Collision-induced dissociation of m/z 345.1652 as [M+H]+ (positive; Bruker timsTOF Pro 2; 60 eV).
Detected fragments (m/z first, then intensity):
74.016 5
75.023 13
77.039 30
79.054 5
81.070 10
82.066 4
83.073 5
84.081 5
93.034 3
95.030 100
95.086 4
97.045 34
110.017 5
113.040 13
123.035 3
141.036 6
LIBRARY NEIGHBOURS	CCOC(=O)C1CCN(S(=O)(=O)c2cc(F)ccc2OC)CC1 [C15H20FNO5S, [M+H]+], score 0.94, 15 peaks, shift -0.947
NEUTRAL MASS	344.1570
FORMULA	C16H25FN2O3S
FRAGMENTS	113.040 C6H6FO+; 97.045 C6H6F+; 95.030 C6H4F+; 77.039 C6H5+; 75.023 C6H3+
DIAGNOSTIC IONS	84.081 = tetrahydropyridinium (piperidine type); 77.039 = phenyl
GROUPS	methoxy, secondary amine, sulfonamide, benzene ring, piperidine, aryl fluoride
SMILES	COc1ccc(F)cc1S(=O)(=O)NC1CC(C)(C)NC(C)(C)C1
NAME	5-fluoro-2-methoxy-N-(2,2,6,6-tetramethylpiperidin-4-yl)benzene-1-sulfonamide
